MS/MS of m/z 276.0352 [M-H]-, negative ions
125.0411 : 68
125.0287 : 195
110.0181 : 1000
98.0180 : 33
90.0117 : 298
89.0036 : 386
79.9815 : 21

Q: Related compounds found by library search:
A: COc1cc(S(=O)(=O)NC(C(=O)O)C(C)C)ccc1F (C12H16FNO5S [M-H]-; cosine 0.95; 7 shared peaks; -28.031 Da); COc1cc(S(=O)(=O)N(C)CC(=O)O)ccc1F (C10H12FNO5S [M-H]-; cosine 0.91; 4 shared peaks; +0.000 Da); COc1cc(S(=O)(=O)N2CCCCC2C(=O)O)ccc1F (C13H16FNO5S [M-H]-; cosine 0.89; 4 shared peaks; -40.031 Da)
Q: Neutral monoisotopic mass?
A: 277.0420
Q: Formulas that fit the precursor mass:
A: C10H12FNO5S (+1.6 ppm), C6H17ClN3O3PS (+2.9 ppm), C10H9F2NO6 (+9.7 ppm); 40 CHNOPSFCl formulas within 10 ppm
Q: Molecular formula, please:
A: C10H12FNO5S
Q: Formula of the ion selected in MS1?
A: C10H11FNO5S-
Q: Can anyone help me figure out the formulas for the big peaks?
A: 125.0411 C7H6FO-, 110.0181 C6H3FO-, 89.0036 C6HO-
Q: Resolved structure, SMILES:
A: COc1cc(S(=O)(=O)NC(C)C(=O)O)ccc1F
Q: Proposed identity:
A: (2R)-2-(4-fluoro-3-methoxybenzenesulfonamido)propanoic acid
Q: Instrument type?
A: Bruker timsTOF Pro 2
Q: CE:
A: 60 eV
Q: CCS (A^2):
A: 152.6
